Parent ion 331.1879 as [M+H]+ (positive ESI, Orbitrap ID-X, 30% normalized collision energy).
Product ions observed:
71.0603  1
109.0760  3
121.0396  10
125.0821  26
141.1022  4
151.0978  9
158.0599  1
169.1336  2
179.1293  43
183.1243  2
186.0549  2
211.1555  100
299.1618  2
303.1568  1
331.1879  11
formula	C16H22N6O2
groups	amide, methoxy, aniline nitrogen, pyridine, piperidine
smiles	C1CN(c2nnc(C(=O)Nc3ccccn3)n2CC)CCC1OC
